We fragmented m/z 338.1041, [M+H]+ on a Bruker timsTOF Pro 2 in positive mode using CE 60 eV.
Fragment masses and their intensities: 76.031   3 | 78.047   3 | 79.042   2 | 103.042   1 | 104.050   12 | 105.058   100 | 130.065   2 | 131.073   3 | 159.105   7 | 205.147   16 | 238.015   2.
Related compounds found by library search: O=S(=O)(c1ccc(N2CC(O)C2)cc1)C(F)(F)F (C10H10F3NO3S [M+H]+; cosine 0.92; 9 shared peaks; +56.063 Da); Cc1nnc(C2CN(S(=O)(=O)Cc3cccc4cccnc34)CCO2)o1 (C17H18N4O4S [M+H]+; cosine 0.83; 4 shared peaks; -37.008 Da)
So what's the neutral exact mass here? 337.0959
Proposed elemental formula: C14H18F3NO3S
Which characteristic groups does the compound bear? sulfone, aniline nitrogen, benzene ring, piperidine, trifluoromethyl
Enter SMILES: CCOC1CCN(c2ccc(S(=O)(=O)C(F)(F)F)cc2)CC1
Substance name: 4-ethoxy-1-(4-trifluoromethanesulfonylphenyl)piperidine
